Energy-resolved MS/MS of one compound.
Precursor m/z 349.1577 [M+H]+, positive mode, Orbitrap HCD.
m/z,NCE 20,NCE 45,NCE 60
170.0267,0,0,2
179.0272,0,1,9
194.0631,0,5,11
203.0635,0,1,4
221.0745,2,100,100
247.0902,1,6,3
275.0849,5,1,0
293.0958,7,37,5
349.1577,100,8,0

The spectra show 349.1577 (C18H25N2O3S+) as the strongest signal at low energy, with 221.0745 (C11H13N2OS+) taking its place at high energy.
Question: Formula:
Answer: C18H24N2O3S
Question: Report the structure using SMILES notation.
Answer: c12c3c(sc1ncn(C(C)C(=O)OCCCC)c2=O)CC(C)CC3
